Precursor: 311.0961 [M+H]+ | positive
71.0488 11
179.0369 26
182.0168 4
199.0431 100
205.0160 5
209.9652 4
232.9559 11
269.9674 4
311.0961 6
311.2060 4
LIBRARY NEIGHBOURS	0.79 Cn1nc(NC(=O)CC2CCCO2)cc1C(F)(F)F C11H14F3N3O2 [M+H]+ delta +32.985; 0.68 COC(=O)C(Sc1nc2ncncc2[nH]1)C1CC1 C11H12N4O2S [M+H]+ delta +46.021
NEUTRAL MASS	310.0884
CANDIDATE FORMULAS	C15H16ClFN2O2 (+1.3 ppm), C13H12F2N4O3 (+3.5 ppm), C9H11FN10S (+4.9 ppm); 30 CHNOPSFCl formulas within 5 ppm
FORMULA	C15H16ClFN2O2
FRAGMENTS	199.0431 C9H9ClFN2+; 179.0369 C9H8ClN2+; 71.0488 C4H7O+
SMILES	C(Cc1c(F)cccc1Cl)c1noc(CC2CCCO2)n1
INSTRUMENT	Orbitrap ID-X
COLLISION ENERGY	15% (normalized)
